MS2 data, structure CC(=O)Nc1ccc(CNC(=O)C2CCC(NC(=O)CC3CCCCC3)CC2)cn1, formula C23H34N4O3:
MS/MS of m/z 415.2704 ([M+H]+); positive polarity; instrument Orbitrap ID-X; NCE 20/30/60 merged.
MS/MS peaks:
55.0542 142 <C4H7+>
81.0697 46 <C6H9+>
83.0854 48 <C6H11+>
97.1010 66 <C7H13+>
107.0602 1000 <C6H7N2+>
124.0867 40 <C6H10N3+>
126.0911 406 <C7H12NO+>
148.0869 52 <C8H10N3+>
149.0707 139 <C8H9N2O+>
166.0973 153 <C8H12N3O+>
273.1710 44 <C15H21N4O+>
274.1552 67 <C15H20N3O2+>
291.1818 306 <C15H23N4O2+>
415.2705 337 <C23H35N4O3+>
